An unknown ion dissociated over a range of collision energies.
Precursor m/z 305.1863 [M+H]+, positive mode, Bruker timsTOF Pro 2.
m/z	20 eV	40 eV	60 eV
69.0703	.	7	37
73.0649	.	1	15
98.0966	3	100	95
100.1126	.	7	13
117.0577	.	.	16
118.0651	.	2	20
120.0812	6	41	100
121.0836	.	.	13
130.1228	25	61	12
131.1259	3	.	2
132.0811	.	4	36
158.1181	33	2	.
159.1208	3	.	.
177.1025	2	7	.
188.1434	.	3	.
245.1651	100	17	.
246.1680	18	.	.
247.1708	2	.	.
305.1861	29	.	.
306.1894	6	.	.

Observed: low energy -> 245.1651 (C15H21N2O+) base peak; high energy -> 120.0812 (C8H10N+) base peak.
formula	C17H24N2O3
smiles	COC(=O)C(NCC(=O)N1CCc2ccccc21)C(C)(C)C
